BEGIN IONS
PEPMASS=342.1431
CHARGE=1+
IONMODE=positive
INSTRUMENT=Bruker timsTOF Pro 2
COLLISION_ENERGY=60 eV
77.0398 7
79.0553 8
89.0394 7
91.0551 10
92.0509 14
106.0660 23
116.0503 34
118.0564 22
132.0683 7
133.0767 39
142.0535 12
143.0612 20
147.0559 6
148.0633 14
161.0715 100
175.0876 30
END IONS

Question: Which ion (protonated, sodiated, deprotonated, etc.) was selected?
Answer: [M+H]+
Question: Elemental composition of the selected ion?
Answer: C16H19F3N3O2+
Question: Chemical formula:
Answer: C16H18F3N3O2
Question: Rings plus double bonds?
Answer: 8
Question: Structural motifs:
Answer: amide; nitrile; pyridine; trifluoromethyl
Question: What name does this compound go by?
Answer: 3-(5-cyano-2,4-dimethyl-6-oxo-1,6-dihydropyridin-3-yl)-N-(prop-2-en-1-yl)-N-(2,2,2-trifluoroethyl)propanamide
Question: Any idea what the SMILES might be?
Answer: C=CCN(CC(F)(F)F)C(=O)CCc1c(C)[nH]c(=O)c(C#N)c1C
